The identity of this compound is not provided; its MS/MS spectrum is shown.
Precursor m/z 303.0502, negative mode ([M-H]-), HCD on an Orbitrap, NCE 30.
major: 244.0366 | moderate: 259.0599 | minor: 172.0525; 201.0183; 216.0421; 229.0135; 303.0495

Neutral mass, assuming [M-H]-: 303.0502 + 1.0073 = 304.0575 Da.
32 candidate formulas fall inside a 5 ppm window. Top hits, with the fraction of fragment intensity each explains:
C13H14F2O4S -2.0 ppm, 99%
C15H12O7 -2.7 ppm, 100%
C11H8F4N4O2 -2.8 ppm, 95%
C7H14ClFN4O6 -3.7 ppm, 100%
C12H12F3N2O2P -4.5 ppm, 96%
Fragment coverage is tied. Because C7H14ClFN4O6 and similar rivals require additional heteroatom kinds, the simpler C15H12O7 is chosen (-2.7 ppm; RDBE 10).
Reading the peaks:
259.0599 C14H11O5-, loss of carbon dioxide (CO2)
244.0366 C13H8O5-, loss of C2H3O2
229.0135 C12H5O5-, loss of C3H6O2
216.0421 C12H8O4-, loss of C3H3O3
Correct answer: COc1cc2oc3c(c(=O)c2c(C(=O)O)c1O)COC(C)=C3 with formula C15H12O7
Any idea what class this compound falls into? Benzopyrans / 1-benzopyrans
